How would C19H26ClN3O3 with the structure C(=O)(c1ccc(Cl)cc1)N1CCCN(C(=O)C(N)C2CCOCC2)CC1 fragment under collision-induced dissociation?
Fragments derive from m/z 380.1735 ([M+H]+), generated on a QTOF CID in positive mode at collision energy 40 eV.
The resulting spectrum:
m/z, intensità
67.056, 5
79.055, 3
84.081, 2
96.082, 3
97.065, 64
114.092, 57
138.995, 78
196.053, 53
239.096, 100
380.176, 2
Ion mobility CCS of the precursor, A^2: 190.5
